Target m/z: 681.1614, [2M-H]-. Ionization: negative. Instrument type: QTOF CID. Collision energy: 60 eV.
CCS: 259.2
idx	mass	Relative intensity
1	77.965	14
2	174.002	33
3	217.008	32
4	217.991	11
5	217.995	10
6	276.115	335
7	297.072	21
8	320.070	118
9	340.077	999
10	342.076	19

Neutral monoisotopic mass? 341.0846. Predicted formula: C14H16FN3O4S. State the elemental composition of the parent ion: C28H31F2N6O8S2-. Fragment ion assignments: 174.002 C6H5FNO2S-. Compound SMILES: NS(=O)(=O)c1ccc(C(=O)N2C3CCC2CC(=O)NC3)cc1F.
